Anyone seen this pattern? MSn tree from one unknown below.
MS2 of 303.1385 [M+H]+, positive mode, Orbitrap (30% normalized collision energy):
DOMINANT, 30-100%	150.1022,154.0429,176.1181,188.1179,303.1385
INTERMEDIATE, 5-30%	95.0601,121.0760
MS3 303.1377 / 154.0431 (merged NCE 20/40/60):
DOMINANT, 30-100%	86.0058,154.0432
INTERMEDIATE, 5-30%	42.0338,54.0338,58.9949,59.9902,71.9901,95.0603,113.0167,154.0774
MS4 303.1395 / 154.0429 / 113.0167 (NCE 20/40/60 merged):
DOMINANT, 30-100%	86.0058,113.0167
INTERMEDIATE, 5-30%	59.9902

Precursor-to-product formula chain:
C14H19N6S+, minus C8H11N3 gives C6H8N3S+, minus C2H3N gives C4H5N2S+
Formula: C14H18N6S
Smiles: Cc1cc(NC2CN(c3nnc(C)s3)C2)nc(C2CC2)n1
